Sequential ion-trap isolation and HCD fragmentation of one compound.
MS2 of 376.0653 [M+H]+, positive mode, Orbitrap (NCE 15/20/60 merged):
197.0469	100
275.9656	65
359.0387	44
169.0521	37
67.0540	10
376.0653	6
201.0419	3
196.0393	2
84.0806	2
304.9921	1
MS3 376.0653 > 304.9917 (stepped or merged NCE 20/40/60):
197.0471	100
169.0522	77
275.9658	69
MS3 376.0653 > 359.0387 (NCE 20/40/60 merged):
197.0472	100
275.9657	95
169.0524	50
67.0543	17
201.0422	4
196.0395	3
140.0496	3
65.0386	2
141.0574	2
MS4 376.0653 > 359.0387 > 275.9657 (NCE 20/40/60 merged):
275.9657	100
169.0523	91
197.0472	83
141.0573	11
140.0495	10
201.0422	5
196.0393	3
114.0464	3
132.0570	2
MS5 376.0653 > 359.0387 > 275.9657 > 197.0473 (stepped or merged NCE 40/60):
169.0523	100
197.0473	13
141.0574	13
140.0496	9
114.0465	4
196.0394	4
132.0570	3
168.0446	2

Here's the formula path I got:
C17H19BrN3O2+ -(C4H9N)-> C13H10BrN2O2+
C17H19BrN3O2+ -(H3N)-> C17H16BrN2O2+ -(C5H9N)-> C12H7BrNO2+ -(Br)-> C12H7NO2+
{"formula": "C17H18BrN3O2", "smiles": "NC(CNC(=O)c1cccnc1Oc1ccc(Br)cc1)C1CC1"}
